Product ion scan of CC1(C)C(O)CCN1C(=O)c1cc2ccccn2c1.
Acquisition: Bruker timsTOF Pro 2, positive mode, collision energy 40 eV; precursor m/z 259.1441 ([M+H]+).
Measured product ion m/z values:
m/z 79.0561[0.03] "C6H7+"; 81.0705[0.05] "C6H9+"; 89.0394[0.06]; 116.0503[0.63] "C8H6N+"; 118.0653[0.06] "C8H8N+"; 124.0764[0.08] "C7H10NO+"; 144.0450[1.00] "C9H6NO+".
Ion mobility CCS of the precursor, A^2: 160.5
